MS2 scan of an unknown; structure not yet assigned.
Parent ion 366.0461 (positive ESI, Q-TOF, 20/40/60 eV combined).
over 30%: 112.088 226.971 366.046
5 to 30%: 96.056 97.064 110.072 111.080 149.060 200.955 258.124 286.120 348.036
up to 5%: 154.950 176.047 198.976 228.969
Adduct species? [M+H]+
Based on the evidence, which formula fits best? C15H16BrN3O3
Can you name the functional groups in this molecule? amide; benzene ring; pyrazole; aryl bromide
Write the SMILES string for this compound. c1(CC(=O)N(C)c2ccn(C)n2)cc2c(cc1Br)OCCO2
